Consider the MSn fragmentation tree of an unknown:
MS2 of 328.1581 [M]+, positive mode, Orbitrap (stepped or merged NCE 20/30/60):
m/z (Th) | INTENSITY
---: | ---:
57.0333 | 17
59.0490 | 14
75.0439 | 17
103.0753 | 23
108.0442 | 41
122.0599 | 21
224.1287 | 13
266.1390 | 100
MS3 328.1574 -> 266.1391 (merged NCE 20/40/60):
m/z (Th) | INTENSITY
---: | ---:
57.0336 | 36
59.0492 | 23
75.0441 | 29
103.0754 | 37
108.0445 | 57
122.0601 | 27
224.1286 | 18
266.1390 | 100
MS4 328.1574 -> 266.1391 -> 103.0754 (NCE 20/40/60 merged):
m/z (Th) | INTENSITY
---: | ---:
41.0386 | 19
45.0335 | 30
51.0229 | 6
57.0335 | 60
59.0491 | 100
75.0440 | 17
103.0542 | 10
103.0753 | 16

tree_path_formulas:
C16H26NO4S+ -(C2H6S)-> C14H20NO4+ -(C9H9NO2)-> C5H11O2+
Assigned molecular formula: C16H26NO4S+. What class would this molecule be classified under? Benzenoids > Phenol ethers. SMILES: CCOCC(O)COc1ccc(NC(=O)CC[S+](C)C)cc1. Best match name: Suplatast.
